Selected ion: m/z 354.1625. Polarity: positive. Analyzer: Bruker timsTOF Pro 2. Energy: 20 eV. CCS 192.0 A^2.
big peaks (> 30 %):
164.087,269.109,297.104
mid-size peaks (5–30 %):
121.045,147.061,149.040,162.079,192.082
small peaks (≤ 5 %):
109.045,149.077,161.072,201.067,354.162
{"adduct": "[M+H]+", "formula": "C20H20FN3O2", "groups": "amide; lactam; aniline nitrogen; benzene ring; aryl fluoride", "smiles": "C1(=O)CCc2ccc(NC(C(=O)NC3CC3)c3ccc(F)cc3)cc2N1", "name": "N-cyclopropyl-2-(4-fluorophenyl)-2-[(2-oxo-1,2,3,4-tetrahydroquinolin-7-yl)amino]acetamide"}
